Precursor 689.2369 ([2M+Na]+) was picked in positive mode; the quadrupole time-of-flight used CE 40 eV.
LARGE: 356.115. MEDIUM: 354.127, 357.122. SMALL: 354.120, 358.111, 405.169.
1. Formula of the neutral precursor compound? C17H20ClN3O2
